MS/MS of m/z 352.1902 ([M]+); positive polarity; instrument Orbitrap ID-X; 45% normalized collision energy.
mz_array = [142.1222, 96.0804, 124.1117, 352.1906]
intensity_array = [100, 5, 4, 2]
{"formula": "C22H26NO3+", "fragments": "142.1222 C8H16NO+; 124.1117 C8H14N+; 96.0804 C6H10N+", "smiles": "O=C(OC1C[N+]2(C)CCC1CC2)C(O)(c1ccccc1)c1ccccc1"}
